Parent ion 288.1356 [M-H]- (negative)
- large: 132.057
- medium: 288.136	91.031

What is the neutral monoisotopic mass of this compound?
289.1426
Top-ranked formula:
C15H19N3O3
Double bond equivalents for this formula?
8
Can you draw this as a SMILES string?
Cc1nc(NCC(C(=O)O)C2CCOCC2)ccc1C#N
MS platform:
Bruker timsTOF Pro 2
Which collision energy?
20/40/60 eV combined
Collision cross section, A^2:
174.0
